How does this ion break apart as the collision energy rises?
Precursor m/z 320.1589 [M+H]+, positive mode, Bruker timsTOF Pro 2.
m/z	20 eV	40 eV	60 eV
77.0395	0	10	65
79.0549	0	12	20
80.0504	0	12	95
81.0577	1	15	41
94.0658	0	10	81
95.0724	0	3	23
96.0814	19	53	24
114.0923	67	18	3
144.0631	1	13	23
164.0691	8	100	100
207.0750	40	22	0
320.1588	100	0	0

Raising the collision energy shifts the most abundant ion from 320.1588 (C14H21F3N3O2+) to 164.0691 (C7H9F3N+).
{"fragments": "207.0750 C8H10F3N2O+, 164.0691 C7H9F3N+, 114.0923 C6H12NO+, 96.0814 C6H10N+", "formula": "C14H20F3N3O2", "smiles": "O=C(NCC12CNCC1(C(F)(F)F)C2)N1CC(O)(C2CC2)C1"}
